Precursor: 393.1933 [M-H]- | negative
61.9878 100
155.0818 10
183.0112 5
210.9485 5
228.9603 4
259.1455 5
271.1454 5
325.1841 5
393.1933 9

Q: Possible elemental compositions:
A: C22H26N4O3 (+0.2 ppm), C15H26N10OS (-1.5 ppm), C19H30ClF3N2O (+1.8 ppm), C21H30O7 (+3.6 ppm); 37 CHNOPSFCl formulas within 5 ppm
Q: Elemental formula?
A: C22H26N4O3
Q: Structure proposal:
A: O=C(CNC(=O)C1CCCN(C(=O)c2ccncc2)C1)NCCc1ccccc1
Q: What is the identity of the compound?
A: N-(2-phenylethyl)-2-{[1-(pyridine-4-carbonyl)piperidin-3-yl]formamido}acetamide
Q: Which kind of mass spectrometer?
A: Orbitrap ID-X
Q: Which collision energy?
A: merged NCE 20/30/60
